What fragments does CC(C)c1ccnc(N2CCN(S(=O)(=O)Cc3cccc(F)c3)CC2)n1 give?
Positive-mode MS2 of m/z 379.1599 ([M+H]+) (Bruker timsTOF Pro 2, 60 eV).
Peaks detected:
83.030(0.14)|96.081(0.02)|109.046(1.00) = C7H6F+|122.073(0.04)|123.080(0.09)|136.088(0.03)|138.104(0.31)|148.088(0.04)|149.096(0.04)|150.103(0.06)|162.104(0.02)|164.119(0.09)
